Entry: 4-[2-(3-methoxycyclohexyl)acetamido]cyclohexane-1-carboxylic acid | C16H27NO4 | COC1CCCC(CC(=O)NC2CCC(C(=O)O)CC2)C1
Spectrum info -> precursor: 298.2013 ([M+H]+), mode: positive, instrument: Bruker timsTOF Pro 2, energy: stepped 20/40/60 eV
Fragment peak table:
dominant (> 30 %): 81.071, 95.086, 126.092, 155.107, 266.176, 298.202 | intermediate (5–30 %): 79.055, 123.081
Collision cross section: 175.5
